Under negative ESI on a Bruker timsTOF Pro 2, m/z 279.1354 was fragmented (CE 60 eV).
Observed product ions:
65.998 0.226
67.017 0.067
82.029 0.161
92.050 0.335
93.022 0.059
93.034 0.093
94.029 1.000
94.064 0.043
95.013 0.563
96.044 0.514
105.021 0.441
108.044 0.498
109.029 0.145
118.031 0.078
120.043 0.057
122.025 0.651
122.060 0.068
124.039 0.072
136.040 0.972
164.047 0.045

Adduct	[M-H]-
Neutral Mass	280.1423
Precursor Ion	C14H19N2O4-
Fragments	136.040 C7H6NO2-, 122.025 C6H4NO2-, 96.044 C5H6NO-, 95.013 C5H3O2-, 94.029 C5H4NO-
Formula	C14H20N2O4
Rdbe	6
Groups	amide; phenol; pyridine
Smiles	Cc1cc(O)cc(=O)n1CC(=O)N1CCOCC(C)C1
